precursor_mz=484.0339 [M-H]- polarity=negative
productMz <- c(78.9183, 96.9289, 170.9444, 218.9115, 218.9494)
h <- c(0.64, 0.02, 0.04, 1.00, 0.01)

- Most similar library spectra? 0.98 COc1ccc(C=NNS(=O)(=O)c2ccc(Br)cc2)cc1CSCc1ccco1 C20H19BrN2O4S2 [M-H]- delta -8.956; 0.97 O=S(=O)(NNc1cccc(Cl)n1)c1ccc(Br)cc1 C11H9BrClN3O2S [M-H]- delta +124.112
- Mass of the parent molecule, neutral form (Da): 485.0409
- What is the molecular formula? C22H20BrN3O3S
- Peak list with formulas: 218.9115 C6H4BrO2S-, 78.9183 Br-
- Is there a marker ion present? 78.9183 = bromide
- Canonical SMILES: CC(=NNS(=O)(=O)c1ccc(Br)cc1)c1ccc(NC(=O)c2ccccc2C)cc1
- Instrument: Orbitrap ID-X
- Collision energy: stepped or merged NCE 15/20/60
